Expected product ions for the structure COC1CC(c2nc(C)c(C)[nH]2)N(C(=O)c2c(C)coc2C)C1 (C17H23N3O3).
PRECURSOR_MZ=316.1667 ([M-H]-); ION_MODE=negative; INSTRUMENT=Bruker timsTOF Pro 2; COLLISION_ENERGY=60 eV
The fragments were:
78.0356 5
81.0454 2
93.0327 3
95.0615 2
120.0456 3
120.0695 9
131.0517 3
131.0610 9
133.0773 46
134.0864 3
135.0924 100
138.0549 3
143.0579 4
143.0616 4
145.0753 5
148.0380 3
160.0402 3
160.0855 4
162.0586 3
